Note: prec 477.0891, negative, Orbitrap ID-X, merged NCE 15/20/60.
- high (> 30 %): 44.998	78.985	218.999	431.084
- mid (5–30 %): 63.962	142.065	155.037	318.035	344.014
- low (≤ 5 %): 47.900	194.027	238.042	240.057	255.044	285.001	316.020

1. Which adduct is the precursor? [M+HCOO]-
2. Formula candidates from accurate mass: C21H21ClN2O4S (-0.4 ppm), C14H21ClN8O2S2 (-2.0 ppm), C15H22ClN6O3PS (+2.0 ppm), C16H16ClF3N6O3 (-3.6 ppm); 154 CHNOPSFCl formulas within 5 ppm
3. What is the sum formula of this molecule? C21H21ClN2O4S
4. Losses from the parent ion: CH2O2 (formic acid from the adduct) to 431.084
5. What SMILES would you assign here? O=C(CS(=O)(=O)c1cn(Cc2ccc(Cl)cc2)c2ccccc12)N1CCOCC1
